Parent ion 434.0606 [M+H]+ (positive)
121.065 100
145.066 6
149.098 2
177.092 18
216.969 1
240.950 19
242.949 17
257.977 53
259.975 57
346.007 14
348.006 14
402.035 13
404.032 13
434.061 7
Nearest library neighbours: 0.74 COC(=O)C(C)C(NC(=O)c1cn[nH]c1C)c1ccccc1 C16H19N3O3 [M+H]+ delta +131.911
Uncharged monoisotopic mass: 433.0525
What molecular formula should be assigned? C20H20BrNO5
Major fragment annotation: 402.035 C19H17BrNO4+, 346.007 C16H13BrNO3+, 257.977 C9H9BrNO3+, 240.950 C9H6BrO3+, 177.092 C11H13O2+, 145.066 C10H9O+, 121.065 C8H9O+
Parent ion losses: CH4O (methanol) to 402.035
Proposed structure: COC(=O)C(C)C(NC(=O)c1cc(Br)c2c(c1)OCCO2)c1ccccc1
Instrument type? Bruker timsTOF Pro 2
Collision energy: 20 eV
CCS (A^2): 194.1
